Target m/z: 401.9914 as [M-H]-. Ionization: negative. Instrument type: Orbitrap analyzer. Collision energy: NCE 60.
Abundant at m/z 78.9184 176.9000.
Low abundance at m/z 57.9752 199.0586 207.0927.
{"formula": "C17H14BrN3O2S", "smiles": "c1cccc2c(C3CC3)ccc(-n3c(Br)nnc3SCC(=O)O)c12", "name": "Lesinurad"}
